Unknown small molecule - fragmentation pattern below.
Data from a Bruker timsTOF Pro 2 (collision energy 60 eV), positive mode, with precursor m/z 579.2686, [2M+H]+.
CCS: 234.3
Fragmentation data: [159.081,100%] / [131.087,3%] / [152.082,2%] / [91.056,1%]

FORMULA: C16H19NO4
SMILES: O=C(O)C1COCCN1C(=O)c1ccc2c(c1)CCCC2
